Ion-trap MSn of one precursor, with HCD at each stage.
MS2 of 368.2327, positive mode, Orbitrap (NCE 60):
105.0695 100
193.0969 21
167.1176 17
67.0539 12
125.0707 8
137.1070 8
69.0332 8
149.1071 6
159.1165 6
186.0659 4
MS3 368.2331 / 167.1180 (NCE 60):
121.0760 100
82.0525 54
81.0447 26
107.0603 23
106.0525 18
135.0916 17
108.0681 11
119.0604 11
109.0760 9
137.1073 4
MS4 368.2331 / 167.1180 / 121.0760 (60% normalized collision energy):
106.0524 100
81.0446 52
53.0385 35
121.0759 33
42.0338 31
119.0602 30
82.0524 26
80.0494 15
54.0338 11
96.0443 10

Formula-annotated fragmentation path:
C22H30N3O2+, minus C13H15NO gives C9H15N2O+, minus C2H6O gives C7H9N2+
1. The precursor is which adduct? [M+H]+
2. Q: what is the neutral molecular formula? C22H29N3O2
3. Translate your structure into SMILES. CCn1ccnc1C1OCCC1C(=O)NC1(c2cccc(C)c2)CCCC1
